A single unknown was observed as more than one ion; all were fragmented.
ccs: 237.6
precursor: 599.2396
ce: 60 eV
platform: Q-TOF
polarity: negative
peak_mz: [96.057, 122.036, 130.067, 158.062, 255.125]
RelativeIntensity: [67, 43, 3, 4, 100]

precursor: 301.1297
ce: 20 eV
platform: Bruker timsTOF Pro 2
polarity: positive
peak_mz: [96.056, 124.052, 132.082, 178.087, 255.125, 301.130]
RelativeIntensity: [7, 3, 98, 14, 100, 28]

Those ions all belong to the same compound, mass 300.1234 from 599.2396 as [2M-H]-; 300.1224 from 301.1297 as [M+H]+.
formula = C15H16N4O3
fragments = from the [2M-H]- precursor, 255.125 C14H15N4O-; 158.062 C10H8NO-; 122.036 C5H4N3O-; 96.057 C4H6N3-
smiles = Cc1n[nH]c(CC(=O)N2CCc3ccccc3C2C(=O)O)n1
